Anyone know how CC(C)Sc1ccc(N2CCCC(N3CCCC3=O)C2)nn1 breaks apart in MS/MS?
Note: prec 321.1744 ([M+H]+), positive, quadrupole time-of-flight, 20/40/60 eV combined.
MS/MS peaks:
79.029 ... 3; 95.991 ... 2; 98.061 ... 5; 113.018 ... 3; 120.057 ... 3; 132.056 ... 3; 133.064 ... 3; 140.029 ... 22; 152.029 ... 3; 162.103 ... 7; 166.044 ... 21; 194.076 ... 69; 196.072 ... 4; 236.122 ... 3; 279.128 ... 26; 321.175 ... 100
